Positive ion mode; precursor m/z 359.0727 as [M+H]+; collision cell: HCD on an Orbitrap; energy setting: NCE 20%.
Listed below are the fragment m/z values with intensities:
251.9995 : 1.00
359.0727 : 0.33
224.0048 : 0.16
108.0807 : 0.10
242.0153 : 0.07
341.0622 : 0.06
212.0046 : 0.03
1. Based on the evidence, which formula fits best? C17H15ClN4OS
2. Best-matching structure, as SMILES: Cc1ccccc1NC(=O)CSc1n[nH]c(-c2ccc(Cl)cc2)n1
